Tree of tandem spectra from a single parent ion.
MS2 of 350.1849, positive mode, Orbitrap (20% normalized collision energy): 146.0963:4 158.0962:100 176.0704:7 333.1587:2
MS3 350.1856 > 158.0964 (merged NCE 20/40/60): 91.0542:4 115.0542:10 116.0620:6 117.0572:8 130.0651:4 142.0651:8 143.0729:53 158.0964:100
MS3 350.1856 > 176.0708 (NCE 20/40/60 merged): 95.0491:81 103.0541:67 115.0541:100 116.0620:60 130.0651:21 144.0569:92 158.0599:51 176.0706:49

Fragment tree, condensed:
C21H24N3O2+ -(C10H12N2O2)-> C11H12N+
C21H24N3O2+ -(C11H14N2)-> C10H10NO2+
1. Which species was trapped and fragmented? [M+H]+
2. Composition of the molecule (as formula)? C21H23N3O2
3. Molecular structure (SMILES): Cc1[nH]c2ccccc2c1CCNCc1ccc(C=CC(=O)NO)cc1
4. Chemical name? Panobinostat
